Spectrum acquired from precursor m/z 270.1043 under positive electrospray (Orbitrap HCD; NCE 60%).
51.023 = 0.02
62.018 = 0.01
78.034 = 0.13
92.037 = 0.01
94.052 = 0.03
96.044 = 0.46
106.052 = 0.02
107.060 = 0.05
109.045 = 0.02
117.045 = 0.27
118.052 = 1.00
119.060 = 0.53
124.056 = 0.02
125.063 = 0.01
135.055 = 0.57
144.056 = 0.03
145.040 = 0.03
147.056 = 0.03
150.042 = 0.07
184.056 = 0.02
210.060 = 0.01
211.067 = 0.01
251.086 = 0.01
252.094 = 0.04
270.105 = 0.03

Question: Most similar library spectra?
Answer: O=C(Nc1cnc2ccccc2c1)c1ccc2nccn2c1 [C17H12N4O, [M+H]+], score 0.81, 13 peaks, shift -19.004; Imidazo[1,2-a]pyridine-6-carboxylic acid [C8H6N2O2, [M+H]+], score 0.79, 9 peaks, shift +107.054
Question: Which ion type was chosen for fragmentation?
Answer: [M+H]+
Question: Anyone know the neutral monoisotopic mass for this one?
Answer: 269.0964
Question: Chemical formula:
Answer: C15H12FN3O
Question: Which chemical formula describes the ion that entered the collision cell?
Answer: C15H13FN3O+
Question: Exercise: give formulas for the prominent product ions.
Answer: 252.094 C15H11FN3+; 145.040 C8H5N2O+; 119.060 C7H7N2+; 118.052 C7H6N2+; 117.045 C7H5N2+
Question: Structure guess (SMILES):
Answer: Cc1cc(F)ccc1NC(=O)c1ccc2nccn2c1
Question: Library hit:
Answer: N-(4-fluoro-2-methylphenyl)imidazo[1,2-a]pyridine-6-carboxamide
